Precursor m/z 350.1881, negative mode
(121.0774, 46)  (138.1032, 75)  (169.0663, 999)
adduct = [M-H]-
formula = C21H25N3O2
fragments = 169.0663 C12H9O-, 138.1032 C7H12N3-, 121.0774 C7H9N2-
groups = amide, methoxy, benzene ring, imidazole
smiles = COc1ccc2cc(C(C)C(=O)NC(c3ncc[nH]3)C(C)C)ccc2c1
instrument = Bruker timsTOF Pro 2
collision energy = 60 eV
ccs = 195.6
